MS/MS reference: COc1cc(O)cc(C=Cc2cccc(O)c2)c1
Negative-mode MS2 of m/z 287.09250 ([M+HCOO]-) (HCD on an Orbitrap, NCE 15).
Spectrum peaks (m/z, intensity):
strong (>30%): 44.99779 241.08614 [C15H13O3-]
